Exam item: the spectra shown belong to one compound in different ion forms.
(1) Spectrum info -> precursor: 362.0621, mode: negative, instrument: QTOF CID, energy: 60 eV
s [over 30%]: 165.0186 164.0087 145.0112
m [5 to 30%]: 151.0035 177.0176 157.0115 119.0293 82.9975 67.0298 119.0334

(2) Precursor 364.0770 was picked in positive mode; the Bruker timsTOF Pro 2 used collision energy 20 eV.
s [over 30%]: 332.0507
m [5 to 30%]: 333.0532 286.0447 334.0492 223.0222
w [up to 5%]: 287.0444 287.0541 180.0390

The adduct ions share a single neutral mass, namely 363.0694 from 362.0621 as [M-H]-; 363.0697 from 364.0770 as [M+H]+.
{"formula": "C16H14FN3O4S", "fragments": "from the [M-H]- precursor, 177.0176 C10H6FS-, 165.0186 C9H6FS-, 157.0115 C10H5S-, 145.0112 C9H5S-, 67.0298 C3H3N2-", "name": "2-{3-[4-fluoro-3-(methoxymethyl)-1-benzothiophene-2-amido]-1H-pyrazol-1-yl}acetic acid", "smiles": "COCc1c(C(=O)Nc2ccn(CC(=O)O)n2)sc2cccc(F)c12"}
